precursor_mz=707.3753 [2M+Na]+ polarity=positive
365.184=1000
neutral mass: 342.1943
formula: C20H26N2O3
fragments: 365.184 C20H26N2NaO3+
instrument: Bruker timsTOF Pro 2
collision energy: 20 eV
ccs: 263.6
